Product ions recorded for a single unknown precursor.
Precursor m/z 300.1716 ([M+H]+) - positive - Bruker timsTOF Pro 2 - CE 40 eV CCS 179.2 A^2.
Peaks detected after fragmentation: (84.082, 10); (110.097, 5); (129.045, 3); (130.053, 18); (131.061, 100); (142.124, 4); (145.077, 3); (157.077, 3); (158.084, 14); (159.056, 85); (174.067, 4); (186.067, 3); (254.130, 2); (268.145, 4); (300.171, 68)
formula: C17H21N3O2
smiles: COC1CCN(C(=O)c2cnc3cnccc3c2)CC1(C)C
